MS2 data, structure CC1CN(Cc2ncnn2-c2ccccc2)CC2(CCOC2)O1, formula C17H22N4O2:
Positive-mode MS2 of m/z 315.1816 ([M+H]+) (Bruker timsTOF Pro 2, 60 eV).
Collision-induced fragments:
70.066 (10), 72.081 (13), 81.058 (2), 82.066 (2), 84.081 (100), 86.097 (33), 96.081 (5), 100.076 (4), 104.050 (3), 114.092 (13), 131.061 (2), 140.108 (16), 146.072 (3), 170.118 (26)
